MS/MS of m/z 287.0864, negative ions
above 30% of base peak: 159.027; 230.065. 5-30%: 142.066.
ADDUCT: [M-H]-
CANDIDATE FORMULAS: C11H19ClF2O4 (-1.1 ppm), C15H16N2O2S (+1.5 ppm), C20H13FO (-4.7 ppm); 45 CHNOPSFCl formulas within 10 ppm
FORMULA: C15H16N2O2S
NAME: 3-methyl-1-[2-(naphthalen-2-ylsulfanyl)propanoyl]urea
SMILES: CNC(=O)NC(=O)C(C)Sc1ccc2ccccc2c1
INSTRUMENT: Bruker timsTOF Pro 2
COLLISION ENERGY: 20/40/60 eV combined
CCS: 171.1
